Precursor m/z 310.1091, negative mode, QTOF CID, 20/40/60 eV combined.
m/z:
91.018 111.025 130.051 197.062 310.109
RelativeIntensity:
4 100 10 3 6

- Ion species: [M-H]-
- Deduce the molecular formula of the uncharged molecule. C15H18FNO5
- Fragment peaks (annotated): 130.051 C5H8NO3-, 111.025 C6H4FO-, 91.018 C6H3O-
- Please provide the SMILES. O=C(O)C1COCCN1C(=O)CCCOc1ccc(F)cc1
